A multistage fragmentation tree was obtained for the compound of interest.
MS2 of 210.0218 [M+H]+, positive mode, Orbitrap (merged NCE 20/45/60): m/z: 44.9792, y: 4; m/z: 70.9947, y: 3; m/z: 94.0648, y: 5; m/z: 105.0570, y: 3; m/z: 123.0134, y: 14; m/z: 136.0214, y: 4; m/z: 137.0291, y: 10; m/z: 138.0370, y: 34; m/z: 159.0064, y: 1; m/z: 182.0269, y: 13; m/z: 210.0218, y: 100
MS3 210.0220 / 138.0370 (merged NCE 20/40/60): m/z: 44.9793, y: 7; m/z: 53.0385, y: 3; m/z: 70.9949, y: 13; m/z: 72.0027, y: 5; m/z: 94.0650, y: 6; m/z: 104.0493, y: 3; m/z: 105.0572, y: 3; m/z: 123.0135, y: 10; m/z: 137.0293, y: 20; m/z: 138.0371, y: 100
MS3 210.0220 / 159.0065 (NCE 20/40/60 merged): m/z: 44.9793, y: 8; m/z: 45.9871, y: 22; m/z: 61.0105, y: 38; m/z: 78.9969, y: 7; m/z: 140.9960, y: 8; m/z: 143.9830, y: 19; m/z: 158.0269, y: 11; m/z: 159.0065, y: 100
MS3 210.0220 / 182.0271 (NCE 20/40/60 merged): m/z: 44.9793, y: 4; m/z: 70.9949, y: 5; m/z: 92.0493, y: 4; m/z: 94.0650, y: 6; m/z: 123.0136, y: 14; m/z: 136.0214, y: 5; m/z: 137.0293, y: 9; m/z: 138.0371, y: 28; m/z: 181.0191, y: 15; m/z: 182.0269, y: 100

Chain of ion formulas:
C9H8NO3S+, minus C2O3 gives C7H8NS+
C9H8NO3S+, minus H5NS gives C9H3O3+
C9H8NO3S+, minus CO gives C8H8NO2S+
1. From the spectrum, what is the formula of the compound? C9H7NO3S
2. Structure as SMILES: Cc1sc(-c2ccco2)nc1C(=O)O
